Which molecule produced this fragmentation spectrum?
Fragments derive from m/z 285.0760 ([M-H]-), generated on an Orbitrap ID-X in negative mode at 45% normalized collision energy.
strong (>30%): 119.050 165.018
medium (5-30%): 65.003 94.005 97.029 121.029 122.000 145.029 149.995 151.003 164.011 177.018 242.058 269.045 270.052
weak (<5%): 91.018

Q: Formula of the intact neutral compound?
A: C16H14O5
Q: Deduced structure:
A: COc1cc(O)cc(O)c1C(=O)C=Cc1ccc(O)cc1
Q: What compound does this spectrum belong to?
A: Helichrysetin
